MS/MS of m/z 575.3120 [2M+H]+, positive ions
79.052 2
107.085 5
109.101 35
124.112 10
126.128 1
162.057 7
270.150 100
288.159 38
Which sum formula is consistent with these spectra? C17H21NO3. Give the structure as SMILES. O=C(Cc1cccc(C(=O)O)c1)NCC12CCC(CC1)C2. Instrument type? Bruker timsTOF Pro 2. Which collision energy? 60 eV. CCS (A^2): 243.3.
